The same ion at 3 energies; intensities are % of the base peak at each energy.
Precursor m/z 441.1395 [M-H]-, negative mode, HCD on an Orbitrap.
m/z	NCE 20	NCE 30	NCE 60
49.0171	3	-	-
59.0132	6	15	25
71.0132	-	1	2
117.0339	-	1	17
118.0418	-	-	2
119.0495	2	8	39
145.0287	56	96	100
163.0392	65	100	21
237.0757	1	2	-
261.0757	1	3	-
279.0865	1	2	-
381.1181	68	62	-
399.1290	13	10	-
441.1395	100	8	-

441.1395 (C20H25O11-) dominates at low energy and 145.0287 (C9H5O2-) at high energy.
fragments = 399.1290 C18H23O10-; 381.1181 C18H21O9-; 163.0392 C9H7O3-; 145.0287 C9H5O2-; 119.0495 C8H7O-; 117.0339 C8H5O-; 59.0132 C2H3O2-
formula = C20H26O11
class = Lipids and lipid-like molecules > Glycerolipids
smiles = CC(=O)OCC(COC1OC(CO)C(O)C(O)C1O)OC(=O)C=Cc1ccc(O)cc1
name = Regaloside I
